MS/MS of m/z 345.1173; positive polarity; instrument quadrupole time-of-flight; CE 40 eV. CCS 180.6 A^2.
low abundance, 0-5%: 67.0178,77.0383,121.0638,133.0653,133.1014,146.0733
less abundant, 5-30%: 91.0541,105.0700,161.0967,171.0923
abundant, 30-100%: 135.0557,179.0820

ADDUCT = [M+H]+
FORMULA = C14H15F3N4O3
SMILES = CC1Cc2c(C(=O)NCc3cc(C(F)(F)F)no3)n[nH]c2C(C)O1
